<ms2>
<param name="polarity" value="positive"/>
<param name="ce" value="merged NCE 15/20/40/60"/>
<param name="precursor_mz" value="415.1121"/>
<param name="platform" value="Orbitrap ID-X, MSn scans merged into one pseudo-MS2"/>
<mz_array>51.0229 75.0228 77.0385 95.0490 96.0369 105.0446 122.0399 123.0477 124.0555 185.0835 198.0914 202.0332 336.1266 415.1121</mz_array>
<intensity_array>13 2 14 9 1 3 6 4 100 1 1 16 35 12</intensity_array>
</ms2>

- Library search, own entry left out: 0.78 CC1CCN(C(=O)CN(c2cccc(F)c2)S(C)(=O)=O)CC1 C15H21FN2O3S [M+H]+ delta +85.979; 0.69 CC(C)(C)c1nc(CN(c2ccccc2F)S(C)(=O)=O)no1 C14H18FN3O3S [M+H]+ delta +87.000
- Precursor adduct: [M+H]+
- Which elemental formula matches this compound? C21H19FN2O4S
- Label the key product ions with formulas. 336.1266 C20H17FN2O2+; 202.0332 C8H9FNO2S+; 124.0555 C7H7FN+; 95.0490 C6H7O+; 77.0385 C6H5+
- Product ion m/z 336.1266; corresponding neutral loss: CH3O2S
- Can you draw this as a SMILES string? CS(=O)(=O)N(CC(=O)Nc1ccc(Oc2ccccc2)cc1)c1ccccc1F
- Compound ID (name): 2-[2-fluoro(methylsulfonyl)anilino]-N-(4-phenoxyphenyl)acetamide
